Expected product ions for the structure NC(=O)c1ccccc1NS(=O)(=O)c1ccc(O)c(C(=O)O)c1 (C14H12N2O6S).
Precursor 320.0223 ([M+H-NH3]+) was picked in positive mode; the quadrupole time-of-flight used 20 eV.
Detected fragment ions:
    Peak m/z    intensity   Annotation
     182.060        0.167
     194.061        0.333
     210.055        0.409
     237.042        0.620
     238.049        0.344
     254.045        0.278
     302.012        1.000   C14H8NO5S+
     320.023        0.734  C14H10NO6S+
CCS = 165.8
